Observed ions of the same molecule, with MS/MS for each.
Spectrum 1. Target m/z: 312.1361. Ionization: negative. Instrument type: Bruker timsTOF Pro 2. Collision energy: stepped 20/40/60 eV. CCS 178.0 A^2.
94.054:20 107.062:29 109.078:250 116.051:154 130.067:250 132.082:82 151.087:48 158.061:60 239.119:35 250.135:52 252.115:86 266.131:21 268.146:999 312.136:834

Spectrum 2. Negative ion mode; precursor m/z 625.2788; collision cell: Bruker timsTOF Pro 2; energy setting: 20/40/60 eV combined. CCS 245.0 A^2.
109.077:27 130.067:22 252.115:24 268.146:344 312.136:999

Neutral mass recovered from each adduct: 313.1434 from 312.1361 as [M-H]-; 313.1430 from 625.2788 as [2M-H]-.
1. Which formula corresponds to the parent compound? C17H19N3O3
2. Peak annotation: from the [2M-H]- precursor, 312.136 C17H18N3O3-; 268.146 C16H18N3O-
3. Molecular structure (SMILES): Cc1nn(C)c(C)c1C(=O)N1CC(CC(=O)O)c2ccccc21
4. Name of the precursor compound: 2-[1-(1,3,5-trimethyl-1H-pyrazole-4-carbonyl)-2,3-dihydro-1H-indol-3-yl]acetic acid
